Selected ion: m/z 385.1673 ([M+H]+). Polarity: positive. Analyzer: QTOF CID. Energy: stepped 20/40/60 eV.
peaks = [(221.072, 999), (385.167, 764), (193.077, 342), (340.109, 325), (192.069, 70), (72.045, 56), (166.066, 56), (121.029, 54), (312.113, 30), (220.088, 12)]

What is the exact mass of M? 384.1586. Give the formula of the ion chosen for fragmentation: C23H21N4O2+. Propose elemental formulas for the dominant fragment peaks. 340.109 C21H14N3O2+, 221.072 C14H9N2O+, 193.077 C13H9N2+. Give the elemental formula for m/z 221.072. C14H9N2O+. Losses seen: C2H7N (dimethylamine or ethylamine) to 340.109. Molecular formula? C23H20N4O2. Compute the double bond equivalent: 16. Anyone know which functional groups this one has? amide, benzene ring, imidazole. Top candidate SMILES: CN(C)C(=O)c1ccc(NC(=O)c2ccc(-n3cnc4ccccc43)cc2)cc1.
